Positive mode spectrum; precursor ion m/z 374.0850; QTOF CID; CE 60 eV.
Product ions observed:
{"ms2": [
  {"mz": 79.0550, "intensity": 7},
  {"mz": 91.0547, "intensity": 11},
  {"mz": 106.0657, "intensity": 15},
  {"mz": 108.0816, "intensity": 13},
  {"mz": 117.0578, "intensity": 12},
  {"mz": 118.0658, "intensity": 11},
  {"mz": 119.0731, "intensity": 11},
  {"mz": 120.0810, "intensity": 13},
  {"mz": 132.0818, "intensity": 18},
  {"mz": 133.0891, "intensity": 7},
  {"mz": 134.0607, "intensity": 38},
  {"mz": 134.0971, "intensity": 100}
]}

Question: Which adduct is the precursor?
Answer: [M+H]+
Question: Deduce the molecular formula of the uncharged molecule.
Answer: C14H19N3O5S2
Question: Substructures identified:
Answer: aniline nitrogen; sulfonamide; benzene ring
Question: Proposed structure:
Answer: Cc1conc1NS(=O)(=O)c1c(C)cc(C)c(NS(C)(=O)=O)c1C
